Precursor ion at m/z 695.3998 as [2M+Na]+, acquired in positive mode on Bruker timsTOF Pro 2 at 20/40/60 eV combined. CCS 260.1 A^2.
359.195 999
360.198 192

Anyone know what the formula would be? C18H28N2O4.
